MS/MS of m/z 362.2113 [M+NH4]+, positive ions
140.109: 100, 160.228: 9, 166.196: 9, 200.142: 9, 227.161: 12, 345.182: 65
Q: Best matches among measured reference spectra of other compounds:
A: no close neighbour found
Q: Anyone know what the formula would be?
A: C16H28N2O4S
Q: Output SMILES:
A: CC(C)(C)S(=O)(=O)CC(=O)N1CCCCC1CN1CCCC1=O
Q: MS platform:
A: Bruker timsTOF Pro 2
Q: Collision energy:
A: 20 eV
Q: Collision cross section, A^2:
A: 265.4
